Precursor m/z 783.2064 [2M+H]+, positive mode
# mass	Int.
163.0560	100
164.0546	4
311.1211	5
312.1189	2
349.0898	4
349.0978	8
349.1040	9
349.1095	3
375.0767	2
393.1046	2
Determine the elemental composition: C18H18FN3O4S. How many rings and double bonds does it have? 11. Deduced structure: CC12CC(NC(=O)N1Cc1ccc(S(N)(=O)=O)cc1)c1cc(F)ccc1O2. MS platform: Bruker timsTOF Pro 2. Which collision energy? 60 eV. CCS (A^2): 257.7.
